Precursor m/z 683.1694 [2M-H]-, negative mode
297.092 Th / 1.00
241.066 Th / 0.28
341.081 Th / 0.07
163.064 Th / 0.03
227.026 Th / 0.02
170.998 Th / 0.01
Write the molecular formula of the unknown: C14H18N2O6S
Which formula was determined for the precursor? C28H35N4O12S2-
Instrument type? Bruker timsTOF Pro 2
CE: stepped 20/40/60 eV
CCS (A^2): 241.1
